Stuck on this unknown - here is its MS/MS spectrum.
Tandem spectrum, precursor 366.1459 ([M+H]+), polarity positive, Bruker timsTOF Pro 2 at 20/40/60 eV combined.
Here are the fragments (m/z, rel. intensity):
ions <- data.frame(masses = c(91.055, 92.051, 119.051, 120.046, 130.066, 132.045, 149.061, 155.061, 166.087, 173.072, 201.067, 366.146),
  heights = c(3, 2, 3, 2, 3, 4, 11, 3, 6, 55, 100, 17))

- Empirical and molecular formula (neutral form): C20H19N3O4
- Report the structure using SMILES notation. O=C(CCc1nc2ccccc2c(=O)[nH]1)NCCc1ccc2c(c1)OCO2
